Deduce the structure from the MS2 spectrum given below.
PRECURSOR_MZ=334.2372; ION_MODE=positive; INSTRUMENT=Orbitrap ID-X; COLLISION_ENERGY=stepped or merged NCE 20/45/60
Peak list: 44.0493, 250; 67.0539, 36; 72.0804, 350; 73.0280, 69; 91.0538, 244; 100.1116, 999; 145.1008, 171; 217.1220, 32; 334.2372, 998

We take [M+H]+, so the intact neutral weighs 334.2372 - 1.0073 = 333.2299 Da.
5 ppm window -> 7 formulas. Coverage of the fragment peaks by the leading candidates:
C20H31NO3 -1.4 ppm, 100%
C14H32N5O2P +1.7 ppm, 79%
C13H28FN7O2 +3.2 ppm, 81%
Best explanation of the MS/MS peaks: C20H31NO3 (-1.4 ppm, RDBE 6).
Identify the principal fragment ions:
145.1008 C11H13+, loss of C9H19NO3
100.1116 C6H14N+, loss of C14H18O3
91.0538 C7H7+, loss of C13H25NO3
72.0804 C4H10N+, loss of C16H22O3
44.0493 C2H6N+, loss of C18H26O3
Which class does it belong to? Benzenoids / Benzene and substituted derivatives
We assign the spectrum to carbetapentane, formula C20H31NO3, SMILES C(CN(CC)CC)OCCOC(=O)C1(c2ccccc2)CCCC1.
